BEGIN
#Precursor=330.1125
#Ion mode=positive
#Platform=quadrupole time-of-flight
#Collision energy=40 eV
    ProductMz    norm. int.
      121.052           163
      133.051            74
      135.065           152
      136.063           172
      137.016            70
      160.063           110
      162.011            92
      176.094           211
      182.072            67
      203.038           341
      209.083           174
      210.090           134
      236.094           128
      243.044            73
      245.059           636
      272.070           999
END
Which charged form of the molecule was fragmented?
[M+H]+
Which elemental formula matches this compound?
C16H16ClN5O
Annotated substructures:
aniline nitrogen, benzene ring, morpholine, aryl chloride
Output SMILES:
CC1COC(c2cccc(Cl)c2)CN1c1nccn2cnnc12
